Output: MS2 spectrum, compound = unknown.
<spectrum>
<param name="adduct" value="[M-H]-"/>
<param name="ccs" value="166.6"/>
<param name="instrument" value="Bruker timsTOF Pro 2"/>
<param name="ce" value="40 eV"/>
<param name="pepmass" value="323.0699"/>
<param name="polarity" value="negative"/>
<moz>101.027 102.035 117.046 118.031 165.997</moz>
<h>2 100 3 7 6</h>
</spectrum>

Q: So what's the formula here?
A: C14H16N2O5S
Q: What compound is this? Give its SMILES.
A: N#Cc1ccccc1S(=O)(=O)N1CCCC1(COC)C(=O)O
